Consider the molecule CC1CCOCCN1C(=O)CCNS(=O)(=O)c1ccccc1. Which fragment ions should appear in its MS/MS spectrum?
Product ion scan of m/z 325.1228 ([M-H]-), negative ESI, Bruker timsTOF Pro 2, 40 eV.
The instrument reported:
data = [(84.0458,170,"C4H6NO-"),(84.0821,999,"C5H10N-"),(92.0504,117,"C6H6N-"),(100.0416,38,"C4H6NO2-"),(114.0917,147,"C6H12NO-"),(141.0013,41,"C6H5O2S-"),(156.0124,629,"C6H6NO2S-"),(156.1027,102,"C8H14NO2-")]
CCS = 174.5
